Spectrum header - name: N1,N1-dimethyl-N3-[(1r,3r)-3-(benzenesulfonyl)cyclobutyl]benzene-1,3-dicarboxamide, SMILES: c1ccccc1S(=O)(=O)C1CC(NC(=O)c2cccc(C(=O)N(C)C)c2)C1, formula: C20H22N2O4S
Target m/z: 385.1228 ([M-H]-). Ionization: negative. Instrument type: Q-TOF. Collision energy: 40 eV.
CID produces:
strong (>30%): 141.001
medium (5-30%): 77.040 77.043
weak (<5%): 63.963 93.037
Ion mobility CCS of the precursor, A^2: 203.7
